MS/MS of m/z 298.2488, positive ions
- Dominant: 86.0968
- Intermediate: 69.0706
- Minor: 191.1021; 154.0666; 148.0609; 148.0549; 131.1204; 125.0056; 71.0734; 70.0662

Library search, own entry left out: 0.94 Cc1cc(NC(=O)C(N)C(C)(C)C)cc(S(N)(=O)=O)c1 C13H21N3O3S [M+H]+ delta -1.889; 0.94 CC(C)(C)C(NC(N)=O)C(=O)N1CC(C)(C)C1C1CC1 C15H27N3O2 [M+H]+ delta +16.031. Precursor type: [M+H]+. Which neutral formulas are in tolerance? C16H31N3O2 (-0.3 ppm), C9H28FN9O (+4.8 ppm), C14H30F3N3 (+7.9 ppm), C12H27N9 (+8.7 ppm). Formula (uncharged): C16H31N3O2. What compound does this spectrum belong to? (2S)-2-{[(cyclooctylmethyl)carbamoyl]amino}-3,3-dimethylbutanamide. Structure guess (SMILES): CC(C)(C)C(NC(=O)NCC1CCCCCCC1)C(N)=O. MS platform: Bruker timsTOF Pro 2. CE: 40 eV. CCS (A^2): 260.8.
